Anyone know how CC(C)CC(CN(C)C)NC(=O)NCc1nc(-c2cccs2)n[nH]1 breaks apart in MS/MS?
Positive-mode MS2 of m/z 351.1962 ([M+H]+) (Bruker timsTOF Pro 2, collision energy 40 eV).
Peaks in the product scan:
+++ (above 30% of base peak):
128.144, 171.150, 164.028
++ (5-30%):
83.086, 306.139, 100.112, 145.170, 110.006
+ (below 5%):
143.118, 207.034, 206.050, 72.081, 181.055
CCS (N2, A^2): 185.3
